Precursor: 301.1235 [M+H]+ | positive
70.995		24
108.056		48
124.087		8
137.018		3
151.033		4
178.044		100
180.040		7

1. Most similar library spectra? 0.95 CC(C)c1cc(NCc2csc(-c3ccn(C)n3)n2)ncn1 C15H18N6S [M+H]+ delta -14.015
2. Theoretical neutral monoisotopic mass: 300.1157
3. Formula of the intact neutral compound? C14H16N6S
4. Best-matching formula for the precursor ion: C14H17N6S+
5. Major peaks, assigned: 178.044 C8H8N3S+, 124.087 C6H10N3+, 108.056 C5H6N3+
6. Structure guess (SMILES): C(Nc1cc(C)nc(C)n1)c1csc(-c2ccn(C)n2)n1
7. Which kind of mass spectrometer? Bruker timsTOF Pro 2
8. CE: 40 eV
9. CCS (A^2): 174.3
